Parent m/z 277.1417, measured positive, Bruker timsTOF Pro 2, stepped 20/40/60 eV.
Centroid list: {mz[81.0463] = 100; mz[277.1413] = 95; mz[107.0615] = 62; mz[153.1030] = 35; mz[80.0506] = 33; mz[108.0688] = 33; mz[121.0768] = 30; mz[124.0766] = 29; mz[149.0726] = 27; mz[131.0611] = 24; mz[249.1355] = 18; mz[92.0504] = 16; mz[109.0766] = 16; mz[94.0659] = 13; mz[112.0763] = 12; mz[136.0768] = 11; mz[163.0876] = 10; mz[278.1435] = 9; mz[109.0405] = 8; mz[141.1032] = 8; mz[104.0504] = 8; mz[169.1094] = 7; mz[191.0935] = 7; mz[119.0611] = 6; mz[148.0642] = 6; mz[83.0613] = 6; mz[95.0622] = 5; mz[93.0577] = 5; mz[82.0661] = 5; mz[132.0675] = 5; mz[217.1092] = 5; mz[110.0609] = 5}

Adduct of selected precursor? [M+H]+
Which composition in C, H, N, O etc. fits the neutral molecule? C12H16N6O2
Key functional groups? amide; methoxy; pyrrolidine; pyrazole
2D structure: c1ccnn1CC(=O)N1CC(OC)C(c2c[nH]nn2)C1
